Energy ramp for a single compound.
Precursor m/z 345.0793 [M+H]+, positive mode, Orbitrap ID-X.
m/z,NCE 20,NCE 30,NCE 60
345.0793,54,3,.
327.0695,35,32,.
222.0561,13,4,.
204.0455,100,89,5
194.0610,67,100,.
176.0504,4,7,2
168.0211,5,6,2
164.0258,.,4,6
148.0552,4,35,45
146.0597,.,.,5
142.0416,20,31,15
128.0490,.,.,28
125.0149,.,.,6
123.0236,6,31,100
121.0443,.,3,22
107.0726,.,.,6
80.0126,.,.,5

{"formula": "C18H14ClFN2O2", "smiles": "c1ccc(NC(=O)Cc2cc(-c3ccc(F)cc3)on2)c(C)c1Cl"}
